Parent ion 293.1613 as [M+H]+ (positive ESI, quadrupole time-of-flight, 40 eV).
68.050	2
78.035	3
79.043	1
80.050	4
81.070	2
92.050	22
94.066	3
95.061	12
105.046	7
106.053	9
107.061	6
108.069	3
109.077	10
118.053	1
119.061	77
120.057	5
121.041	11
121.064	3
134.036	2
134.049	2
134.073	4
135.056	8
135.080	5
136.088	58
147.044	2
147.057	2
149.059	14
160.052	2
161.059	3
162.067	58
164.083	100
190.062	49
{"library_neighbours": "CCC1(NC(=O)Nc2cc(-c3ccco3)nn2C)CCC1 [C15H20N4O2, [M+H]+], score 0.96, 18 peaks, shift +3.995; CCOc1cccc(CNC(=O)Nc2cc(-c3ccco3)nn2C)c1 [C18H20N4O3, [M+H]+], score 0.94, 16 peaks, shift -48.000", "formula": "C14H20N4O3", "smiles": "COCC(CC)NC(=O)Nc1cc(-c2ccco2)nn1C"}
